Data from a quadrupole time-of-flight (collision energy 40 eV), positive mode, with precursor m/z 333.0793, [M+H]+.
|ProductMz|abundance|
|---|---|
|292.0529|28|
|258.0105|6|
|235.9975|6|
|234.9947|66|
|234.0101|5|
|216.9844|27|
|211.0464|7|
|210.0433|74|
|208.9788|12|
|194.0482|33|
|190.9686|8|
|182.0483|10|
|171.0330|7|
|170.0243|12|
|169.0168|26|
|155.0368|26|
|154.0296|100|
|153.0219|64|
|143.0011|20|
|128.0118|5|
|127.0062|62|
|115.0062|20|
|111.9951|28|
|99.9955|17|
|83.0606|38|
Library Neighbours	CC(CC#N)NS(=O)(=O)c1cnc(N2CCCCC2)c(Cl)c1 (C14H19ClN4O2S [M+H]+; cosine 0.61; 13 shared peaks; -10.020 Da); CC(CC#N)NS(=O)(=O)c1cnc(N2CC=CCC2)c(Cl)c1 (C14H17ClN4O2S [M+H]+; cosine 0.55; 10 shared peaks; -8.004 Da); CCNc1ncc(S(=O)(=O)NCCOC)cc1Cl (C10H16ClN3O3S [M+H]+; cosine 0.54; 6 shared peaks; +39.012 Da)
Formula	C12H17ClN4O3S
Precursor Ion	C12H18ClN4O3S+
Smiles	CC(CC#N)NS(=O)(=O)c1cnc(NCCCO)c(Cl)c1
